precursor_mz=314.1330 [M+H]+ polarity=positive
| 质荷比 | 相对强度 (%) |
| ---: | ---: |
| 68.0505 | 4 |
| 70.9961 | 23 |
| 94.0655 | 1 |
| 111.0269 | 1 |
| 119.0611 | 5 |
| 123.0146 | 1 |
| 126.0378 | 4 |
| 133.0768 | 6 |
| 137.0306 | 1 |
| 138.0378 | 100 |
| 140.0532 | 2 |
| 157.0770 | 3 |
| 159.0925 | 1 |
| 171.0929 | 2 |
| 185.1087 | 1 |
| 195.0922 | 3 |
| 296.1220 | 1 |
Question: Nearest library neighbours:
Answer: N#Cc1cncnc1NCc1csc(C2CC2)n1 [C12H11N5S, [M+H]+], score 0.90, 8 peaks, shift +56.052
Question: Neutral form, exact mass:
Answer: 313.1249
Question: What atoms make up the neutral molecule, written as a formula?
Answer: C17H19N3OS
Question: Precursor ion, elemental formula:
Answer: C17H20N3OS+
Question: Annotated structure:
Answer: CC1CN(Cc2csc(C3CC3)n2)c2ccccc2NC1=O
Question: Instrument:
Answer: Bruker timsTOF Pro 2
Question: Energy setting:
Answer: 40 eV
Question: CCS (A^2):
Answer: 170.2
